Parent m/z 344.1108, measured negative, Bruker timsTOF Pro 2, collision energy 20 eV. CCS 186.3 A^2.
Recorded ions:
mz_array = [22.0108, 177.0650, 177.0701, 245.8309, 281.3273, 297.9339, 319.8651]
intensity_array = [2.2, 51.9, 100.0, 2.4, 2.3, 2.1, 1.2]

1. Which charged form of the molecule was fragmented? [M-H]-
2. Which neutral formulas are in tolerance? C14H23N3O3S2 (0.0 ppm), C14H21ClFN5S (-2.7 ppm), C11H24FN3O4S2 (-3.3 ppm), C14H20FN3O4S (+6.4 ppm); 68 CHNOPSFCl formulas within 10 ppm
3. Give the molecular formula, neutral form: C14H23N3O3S2
4. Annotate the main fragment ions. 177.0701 C6H13N2O2S-
5. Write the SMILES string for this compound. CC(Cc1cccs1)NC(=O)N1CCC(CS(N)(=O)=O)CC1
